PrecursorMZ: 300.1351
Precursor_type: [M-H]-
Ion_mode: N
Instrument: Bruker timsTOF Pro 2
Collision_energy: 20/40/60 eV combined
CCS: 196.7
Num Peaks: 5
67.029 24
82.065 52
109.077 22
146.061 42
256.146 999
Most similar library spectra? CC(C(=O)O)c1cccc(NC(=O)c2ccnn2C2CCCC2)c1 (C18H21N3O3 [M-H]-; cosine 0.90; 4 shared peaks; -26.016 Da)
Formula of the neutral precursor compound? C16H19N3O3
Label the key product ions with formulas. 256.146 C15H18N3O-, 146.061 C9H8NO-
List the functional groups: carboxylic acid; amide; benzene ring; pyrazole
Putative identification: 2-[3-(1-propyl-1H-pyrazole-5-amido)phenyl]propanoic acid
Please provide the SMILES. CCCn1nccc1C(=O)Nc1cccc(C(C)C(=O)O)c1
